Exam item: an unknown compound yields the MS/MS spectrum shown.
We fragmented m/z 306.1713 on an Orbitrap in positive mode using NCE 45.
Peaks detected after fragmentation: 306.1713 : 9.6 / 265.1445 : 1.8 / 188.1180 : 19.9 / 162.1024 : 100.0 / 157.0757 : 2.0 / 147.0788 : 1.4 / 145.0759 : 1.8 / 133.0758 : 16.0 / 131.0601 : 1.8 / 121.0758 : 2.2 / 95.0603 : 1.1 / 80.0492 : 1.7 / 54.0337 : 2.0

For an [M+H]+ ion, the uncharged species has mass 306.1713 - 1.0073 = 305.1640 Da.
Only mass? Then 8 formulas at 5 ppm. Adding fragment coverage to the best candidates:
C18H19N5 -0.1 ppm, 100%
C10H23N7O2S +2.1 ppm, 6%
C15H20FN5O -3.8 ppm, 99%
C7H22ClF2N9 -4.8 ppm, 14%
Of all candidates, C18H19N5 explains the product ions best (-0.1 ppm, RDBE 12).
Given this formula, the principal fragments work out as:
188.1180 C11H14N3+, loss of C7H6N2
162.1024 C9H12N3+, loss of C9H8N2
133.0758 C8H9N2+, loss of C10H11N3
Bond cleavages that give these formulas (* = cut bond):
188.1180 *C1CN(c2cc(C)nc(C3CC3)n2)C1
133.0758 *c1cc(C)nc(C2CC2)n1
Assigned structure Cc1cc(N2CC(n3cnc4ccccc43)C2)nc(C2CC2)n1; molecular formula C18H19N5.
